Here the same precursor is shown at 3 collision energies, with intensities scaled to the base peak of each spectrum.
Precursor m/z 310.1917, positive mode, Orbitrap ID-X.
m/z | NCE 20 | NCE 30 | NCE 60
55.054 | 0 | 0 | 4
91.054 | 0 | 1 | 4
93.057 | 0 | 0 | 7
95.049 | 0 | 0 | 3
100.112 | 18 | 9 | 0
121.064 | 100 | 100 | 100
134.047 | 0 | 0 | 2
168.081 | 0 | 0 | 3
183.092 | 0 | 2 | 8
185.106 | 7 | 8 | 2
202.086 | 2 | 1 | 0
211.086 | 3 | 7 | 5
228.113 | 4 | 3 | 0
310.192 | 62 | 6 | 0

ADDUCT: [M+H]+
FRAGMENTS: 100.112 C6H14N+
FORMULA: C19H23N3O
SMILES: O=C(Nc1ccc(Nc2ccccc2)cc1)NC1CCCCC1
NAME: N-(4-anilinophenyl)-N'-cyclohexylurea
